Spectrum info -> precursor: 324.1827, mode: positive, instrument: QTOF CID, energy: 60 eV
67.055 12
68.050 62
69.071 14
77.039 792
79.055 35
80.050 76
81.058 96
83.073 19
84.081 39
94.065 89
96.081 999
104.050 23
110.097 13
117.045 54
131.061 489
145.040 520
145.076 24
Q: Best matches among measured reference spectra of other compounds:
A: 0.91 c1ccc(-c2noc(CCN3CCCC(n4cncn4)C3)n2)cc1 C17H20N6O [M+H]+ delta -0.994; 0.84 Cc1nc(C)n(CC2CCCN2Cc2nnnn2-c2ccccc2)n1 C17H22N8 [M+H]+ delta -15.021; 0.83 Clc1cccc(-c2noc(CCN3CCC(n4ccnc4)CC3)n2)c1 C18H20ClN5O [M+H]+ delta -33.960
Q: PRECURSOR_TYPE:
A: [M+H]+
Q: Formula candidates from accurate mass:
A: C10H23ClFN9 (+1.6 ppm), C18H21N5O (+2.5 ppm), C14H29NO5S (-3.8 ppm), C10H25N7O3S (+4.5 ppm), C15H27F2NO2S (+7.3 ppm); 22 CHNOPSFCl formulas within 10 ppm
Q: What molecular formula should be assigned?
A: C18H21N5O
Q: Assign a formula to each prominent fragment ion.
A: 145.040 C8H5N2O+, 131.061 C8H7N2+, 96.081 C6H10N+, 94.065 C6H8N+, 81.058 C5H7N+, 80.050 C5H6N+, 77.039 C6H5+, 68.050 C4H6N+
Q: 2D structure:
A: c1ccc(-c2noc(CCN3CCCC(n4ccnc4)C3)n2)cc1
